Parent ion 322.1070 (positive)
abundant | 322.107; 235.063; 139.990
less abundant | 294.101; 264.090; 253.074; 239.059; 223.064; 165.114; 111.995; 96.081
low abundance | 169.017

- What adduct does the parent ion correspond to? [M+H]+
- What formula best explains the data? C14H16ClN5O2
- Total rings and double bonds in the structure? 9
- Any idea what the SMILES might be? O=C(c1ccc(Cl)cn1)N1CCCC(O)(Cn2ccnn2)C1
- Which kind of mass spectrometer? Bruker timsTOF Pro 2
- Collision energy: 20 eV
- Collision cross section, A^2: 166.9
